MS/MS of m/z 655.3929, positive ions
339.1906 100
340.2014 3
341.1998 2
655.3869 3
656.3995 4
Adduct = [2M+Na]+
Neutral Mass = 316.2012
Formula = C16H24N6O
Instrument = Bruker timsTOF Pro 2
Collision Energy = 20 eV
Ccs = 254.3
